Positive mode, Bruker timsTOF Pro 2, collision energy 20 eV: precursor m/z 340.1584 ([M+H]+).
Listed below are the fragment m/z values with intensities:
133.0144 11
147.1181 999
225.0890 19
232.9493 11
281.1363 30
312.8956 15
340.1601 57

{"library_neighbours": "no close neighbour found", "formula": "C17H25NO4S", "fragments": "147.1181 C11H15+", "groups": "ester, sulfone, tertiary amine, benzene ring", "smiles": "CC(C)(C)c1ccc(COC(=O)CN2CCS(=O)(=O)CC2)cc1"}
